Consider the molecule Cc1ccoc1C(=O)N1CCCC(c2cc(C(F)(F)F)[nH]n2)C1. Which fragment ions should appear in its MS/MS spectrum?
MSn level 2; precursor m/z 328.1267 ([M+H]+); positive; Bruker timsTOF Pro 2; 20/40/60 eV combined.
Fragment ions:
mz,intensity,formula
81.034,3,C5H5O+
109.029,100,C6H5O2+
149.033,6,C5H4F3N2+
155.042,2,
175.048,2,C7H6F3N2+
181.058,4,
183.073,8,C9H9F2N2+
201.064,7,C9H8F3N2+
203.079,10,C9H10F3N2+
229.059,9,C10H8F3N2O+
246.086,70,C10H11F3N3O+
328.127,40,C15H17F3N3O2+
